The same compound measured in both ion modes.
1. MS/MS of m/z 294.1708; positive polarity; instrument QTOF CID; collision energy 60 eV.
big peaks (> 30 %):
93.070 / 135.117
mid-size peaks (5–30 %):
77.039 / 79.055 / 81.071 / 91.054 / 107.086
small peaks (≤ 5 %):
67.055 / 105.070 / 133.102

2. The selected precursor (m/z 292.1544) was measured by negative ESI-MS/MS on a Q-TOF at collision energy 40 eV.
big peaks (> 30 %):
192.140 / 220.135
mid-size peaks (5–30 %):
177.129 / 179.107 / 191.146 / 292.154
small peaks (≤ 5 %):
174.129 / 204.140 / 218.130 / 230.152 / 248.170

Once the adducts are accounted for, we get 293.1635 from 294.1708 as [M+H]+, 293.1617 from 292.1544 as [M-H]-.
Predicted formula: C16H23NO4. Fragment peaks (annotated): from the [M+H]+ precursor, 135.117 C10H15+, 107.086 C8H11+, 93.070 C7H9+, 81.071 C6H9+, 79.055 C6H7+. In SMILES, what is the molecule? O=C(O)C1CC(O)CN1C(=O)C12CC3CC(CC(C3)C1)C2. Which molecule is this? (2S,4R)-1-(adamantane-1-carbonyl)-4-hydroxypyrrolidine-2-carboxylic acid.
